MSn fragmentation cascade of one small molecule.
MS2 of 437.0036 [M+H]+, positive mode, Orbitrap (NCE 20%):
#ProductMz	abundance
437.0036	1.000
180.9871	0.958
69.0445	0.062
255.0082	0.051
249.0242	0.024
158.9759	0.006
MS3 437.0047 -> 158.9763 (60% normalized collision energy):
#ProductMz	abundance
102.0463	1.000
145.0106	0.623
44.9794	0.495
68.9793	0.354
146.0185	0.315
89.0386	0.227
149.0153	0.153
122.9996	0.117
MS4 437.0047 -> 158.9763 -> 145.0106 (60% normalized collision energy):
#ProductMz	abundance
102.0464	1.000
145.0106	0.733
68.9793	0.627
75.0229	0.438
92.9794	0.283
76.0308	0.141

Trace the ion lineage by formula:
C20H16Cl3N2OS+ -(C13H11ClN2OS)-> C7H5Cl2+
1. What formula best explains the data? C20H15Cl3N2OS
2. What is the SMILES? Clc1ccc(C(Cn2ccnc2)OCc2csc3c(Cl)cccc23)c(Cl)c1
3. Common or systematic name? Sertaconazole
